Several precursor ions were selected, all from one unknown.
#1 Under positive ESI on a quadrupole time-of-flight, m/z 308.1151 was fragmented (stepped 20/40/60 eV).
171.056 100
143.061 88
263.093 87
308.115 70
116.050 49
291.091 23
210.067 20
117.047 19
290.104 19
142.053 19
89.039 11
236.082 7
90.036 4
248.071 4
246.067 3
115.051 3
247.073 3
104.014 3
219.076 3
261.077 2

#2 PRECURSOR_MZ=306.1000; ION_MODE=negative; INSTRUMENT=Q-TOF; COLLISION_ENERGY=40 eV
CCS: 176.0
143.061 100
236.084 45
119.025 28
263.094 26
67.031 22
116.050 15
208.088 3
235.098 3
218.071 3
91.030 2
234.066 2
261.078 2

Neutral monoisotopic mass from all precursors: 307.1078 from 308.1151 as [M+H]+, 307.1073 from 306.1000 as [M-H]-.
{"formula": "C16H13N5O2", "fragments": "from the [M+H]+ precursor, 291.091 C16H11N4O2+; 263.093 C15H11N4O+; 210.067 C12H8N3O+; 171.056 C10H7N2O+; 143.061 C9H7N2+", "smiles": "NC(=O)c1cccc(NC(=O)c2cccc(-n3cccn3)c2)n1"}
